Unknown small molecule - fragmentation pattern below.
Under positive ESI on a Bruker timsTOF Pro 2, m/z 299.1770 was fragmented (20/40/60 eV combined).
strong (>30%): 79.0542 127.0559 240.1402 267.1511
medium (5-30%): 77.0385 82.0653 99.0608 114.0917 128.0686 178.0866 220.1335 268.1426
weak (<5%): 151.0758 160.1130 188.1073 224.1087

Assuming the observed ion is [M+H]+, M is 299.1770 - 1.0073 = 298.1697 Da.
25 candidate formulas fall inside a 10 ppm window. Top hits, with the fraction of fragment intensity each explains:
C8H23FN8OS -0.8 ppm, 47%
C15H23FN2O3 +1.5 ppm, 88%
C8H20F2N8O2 +6.7 ppm, 45%
Preferred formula C15H23FN2O3 -- +1.5 ppm, RDBE 5, strongest fragment support.
The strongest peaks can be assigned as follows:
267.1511 C14H20FN2O2+, loss of methanol (CH4O)
240.1402 C13H19FNO2+, loss of C2H5NO
127.0559 C7H8FO+, loss of C8H16N2O2
79.0542 C6H7+, loss of C9H17FN2O3
77.0385 C6H5+, loss of C9H19FN2O3
Observed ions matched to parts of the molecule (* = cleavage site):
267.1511 *CC1(C(=O)NC)CCCN1C(=O)C(F)=C1CCCC1
240.1402 *C1(COC)CCCN1C(=O)C(F)=C1CCCC1
127.0559 *C(=O)C(F)=C1CCCC1
79.0542 *C(*)=C1CCCC1
Formula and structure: C15H23FN2O3; CNC(=O)C1(COC)CCCN1C(=O)C(F)=C1CCCC1
